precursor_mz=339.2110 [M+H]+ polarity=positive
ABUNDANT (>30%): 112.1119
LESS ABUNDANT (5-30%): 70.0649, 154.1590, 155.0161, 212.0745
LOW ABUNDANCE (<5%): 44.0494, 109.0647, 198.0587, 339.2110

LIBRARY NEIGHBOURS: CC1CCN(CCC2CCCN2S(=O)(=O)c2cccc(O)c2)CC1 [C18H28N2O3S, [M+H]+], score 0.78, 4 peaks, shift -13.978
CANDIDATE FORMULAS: C15H31FN2O3S (-0.6 ppm), C23H27FO (-2.6 ppm), C18H30N2O2S (+2.7 ppm); 15 CHNOPSFCl formulas within 5 ppm
FORMULA: C18H30N2O2S
CLASS: Benzenesulfonamides
SMILES: Cc1cccc(S(=O)(=O)N(C)C(C)CCN2CCC(C)CC2)c1
INSTRUMENT: Orbitrap ID-X
COLLISION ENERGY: NCE 45%
